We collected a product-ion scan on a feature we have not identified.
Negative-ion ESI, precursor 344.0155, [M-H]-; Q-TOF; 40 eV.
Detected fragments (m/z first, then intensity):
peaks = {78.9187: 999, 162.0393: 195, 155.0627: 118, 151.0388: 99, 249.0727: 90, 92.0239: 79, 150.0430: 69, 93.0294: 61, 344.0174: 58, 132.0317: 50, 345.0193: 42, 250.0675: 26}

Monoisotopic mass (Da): 345.0225
Can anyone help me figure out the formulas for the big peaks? 150.0430 C5H4N5O-, 132.0317 C5H2N5-, 78.9187 Br-
Which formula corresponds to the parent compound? C14H12BrN5O
Ring/double-bond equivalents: 11
Which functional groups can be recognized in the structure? benzene ring, pyrazole, pyrimidine, aryl bromide
Proposed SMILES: O=c1nc(N2CCc3c(Br)cccc3C2)[nH]c2[nH]ncc12
